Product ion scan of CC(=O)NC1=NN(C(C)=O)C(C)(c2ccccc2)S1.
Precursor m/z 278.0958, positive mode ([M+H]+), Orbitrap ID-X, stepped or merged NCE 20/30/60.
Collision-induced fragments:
100.051 <1.00> | 83.024 <0.43> | 177.048 <0.25> | 137.042 <0.17> | 236.086 <0.16> | 57.045 <0.15> | 142.061 <0.13> | 58.995 <0.11> | 278.096 <0.11> | 119.073 <0.11> | 104.049 <0.11> | 158.038 <0.10>
